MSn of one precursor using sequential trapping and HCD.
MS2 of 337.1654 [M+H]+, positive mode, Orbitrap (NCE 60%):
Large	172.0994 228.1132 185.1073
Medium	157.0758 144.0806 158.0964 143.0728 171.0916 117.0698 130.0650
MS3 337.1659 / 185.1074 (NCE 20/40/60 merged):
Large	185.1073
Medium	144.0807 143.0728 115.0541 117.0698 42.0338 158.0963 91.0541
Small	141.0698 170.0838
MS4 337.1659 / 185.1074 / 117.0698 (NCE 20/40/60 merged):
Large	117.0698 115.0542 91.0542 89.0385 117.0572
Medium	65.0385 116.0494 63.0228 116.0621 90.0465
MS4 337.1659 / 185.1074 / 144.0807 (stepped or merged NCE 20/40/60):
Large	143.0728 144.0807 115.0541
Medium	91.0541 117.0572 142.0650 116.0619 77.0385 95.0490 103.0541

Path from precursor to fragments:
C19H21N4O2+, minus C7H8N2O2 gives C12H13N2+, minus C2H3N gives C10H10N+
Formula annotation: C19H20N4O2. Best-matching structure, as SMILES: Cn1nccc1-c1ccc(CCNC(=O)c2cc(C3CC3)on2)cc1.
